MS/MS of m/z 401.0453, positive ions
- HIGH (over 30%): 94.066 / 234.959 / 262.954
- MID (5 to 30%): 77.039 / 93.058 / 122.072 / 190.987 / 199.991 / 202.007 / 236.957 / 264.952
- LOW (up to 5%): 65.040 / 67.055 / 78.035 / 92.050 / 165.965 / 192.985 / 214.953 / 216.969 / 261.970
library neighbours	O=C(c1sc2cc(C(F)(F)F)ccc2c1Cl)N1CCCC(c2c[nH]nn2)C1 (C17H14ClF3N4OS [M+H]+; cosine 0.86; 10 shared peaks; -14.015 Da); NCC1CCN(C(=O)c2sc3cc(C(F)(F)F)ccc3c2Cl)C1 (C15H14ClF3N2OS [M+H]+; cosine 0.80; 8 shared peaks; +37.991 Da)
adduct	[M+H]+
candidate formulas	C27H12S2 (0.0 ppm), C16H12ClF3N4OS (+1.9 ppm), C9H11F6N4O5P (+2.2 ppm), C10H8F4N6O7 (-2.6 ppm); 265 CHNOPSFCl formulas within 10 ppm
formula	C16H12ClF3N4OS
smiles	O=C(NC1CCc2[nH]nnc2C1)c1sc2cc(C(F)(F)F)ccc2c1Cl
instrument	Bruker timsTOF Pro 2
collision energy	60 eV
ccs	194.4
